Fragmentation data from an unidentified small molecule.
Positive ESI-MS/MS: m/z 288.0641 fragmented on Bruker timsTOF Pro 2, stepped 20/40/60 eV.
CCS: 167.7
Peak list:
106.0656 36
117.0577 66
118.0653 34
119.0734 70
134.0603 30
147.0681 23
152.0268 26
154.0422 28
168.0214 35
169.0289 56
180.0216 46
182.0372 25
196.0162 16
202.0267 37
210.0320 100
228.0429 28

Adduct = [M+H]+
Neutral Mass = 287.0561
Precursor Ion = C12H15ClNO5+
Fragments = 210.0320 C10H9ClNO2+, 202.0267 C8H9ClNO3+, 180.0216 C9H7ClNO+
Formula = C12H14ClNO5
Smiles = c1cc(NC(=O)C(C)OC)cc(Cl)c1OCC(=O)O
Name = 2-[2-chloro-4-(2-methoxypropanamido)phenoxy]acetic acid
